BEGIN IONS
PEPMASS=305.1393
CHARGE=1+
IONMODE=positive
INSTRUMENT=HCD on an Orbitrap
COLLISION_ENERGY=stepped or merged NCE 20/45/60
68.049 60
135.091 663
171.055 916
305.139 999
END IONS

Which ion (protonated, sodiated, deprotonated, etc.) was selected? [M+H]+. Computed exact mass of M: 304.1324. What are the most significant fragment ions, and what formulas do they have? 171.055 C10H7N2O+; 135.091 C8H11N2+. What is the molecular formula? C18H16N4O. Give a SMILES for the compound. O=C(Nc1cccc2ncccc12)c1cc(C)nc(C2CC2)n1.
